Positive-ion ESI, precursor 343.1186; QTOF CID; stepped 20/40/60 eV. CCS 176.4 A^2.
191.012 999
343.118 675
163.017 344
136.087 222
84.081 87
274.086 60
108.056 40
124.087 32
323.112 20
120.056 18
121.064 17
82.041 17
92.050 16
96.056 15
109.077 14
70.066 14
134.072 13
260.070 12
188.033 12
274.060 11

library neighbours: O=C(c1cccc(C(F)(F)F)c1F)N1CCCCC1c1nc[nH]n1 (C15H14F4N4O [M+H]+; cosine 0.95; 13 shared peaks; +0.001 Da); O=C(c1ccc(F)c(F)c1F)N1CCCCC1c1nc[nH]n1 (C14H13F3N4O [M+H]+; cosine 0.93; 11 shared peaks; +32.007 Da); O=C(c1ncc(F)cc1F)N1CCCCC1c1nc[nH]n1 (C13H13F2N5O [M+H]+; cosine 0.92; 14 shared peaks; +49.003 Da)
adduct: [M+H]+
candidate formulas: C14H21F3O4S (+0.2 ppm), C15H14F4N4O (+2.8 ppm), C17H23FO2S2 (-3.0 ppm), C13H20F2O8 (-3.8 ppm), C14H18F4O5 (+6.7 ppm); 79 CHNOPSFCl formulas within 10 ppm
formula: C15H14F4N4O
fragments: 274.086 C13H12F4NO+; 191.012 C8H3F4O+; 163.017 C7H3F4+; 136.087 C7H10N3+; 84.081 C5H10N+
diagnostic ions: 84.081 = tetrahydropyridinium (piperidine type)
rdbe: 9
name: 1-[2-fluoro-5-(trifluoromethyl)benzoyl]-2-(1H-1,2,4-triazol-3-yl)piperidine
smiles: O=C(c1cc(C(F)(F)F)ccc1F)N1CCCCC1c1nc[nH]n1
